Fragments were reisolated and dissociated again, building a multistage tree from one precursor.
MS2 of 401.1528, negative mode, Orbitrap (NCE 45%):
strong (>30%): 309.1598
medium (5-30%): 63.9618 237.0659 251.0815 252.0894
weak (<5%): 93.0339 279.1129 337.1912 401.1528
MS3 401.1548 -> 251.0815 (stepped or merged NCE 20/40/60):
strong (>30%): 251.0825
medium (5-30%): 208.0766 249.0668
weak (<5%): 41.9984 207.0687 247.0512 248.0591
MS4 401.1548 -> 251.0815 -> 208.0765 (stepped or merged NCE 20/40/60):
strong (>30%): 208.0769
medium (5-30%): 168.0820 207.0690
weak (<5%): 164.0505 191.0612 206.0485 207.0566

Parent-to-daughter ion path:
C21H25N2O4S- -(C6H14O2S)-> C15H11N2O2- -(CHNO)-> C14H10NO-
Which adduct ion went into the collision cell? [M-H]-
What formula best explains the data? C21H26N2O4S
Report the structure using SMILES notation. CCCCOc1ccc(C(=O)Nc2cc(N3CCCS3(=O)=O)ccc2C)cc1
